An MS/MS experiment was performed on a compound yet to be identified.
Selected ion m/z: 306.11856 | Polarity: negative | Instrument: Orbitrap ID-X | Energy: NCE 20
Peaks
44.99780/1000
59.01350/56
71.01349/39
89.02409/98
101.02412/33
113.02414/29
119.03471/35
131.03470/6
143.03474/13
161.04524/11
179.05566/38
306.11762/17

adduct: [M+HCOO]-
precursor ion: C12H20NO8-
fragments: 89.02409 C3H5O3-; 59.01350 C2H3O2-; 44.99780 CHO2-
diagnostic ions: 113.02414 = hexuronic-acid or hexose ring fragment; 59.01350 = acetate or sugar cross-ring ion
formula: C11H19NO6
smiles: CC(C#N)C(C)OC1OC(CO)C(O)C(O)C1O
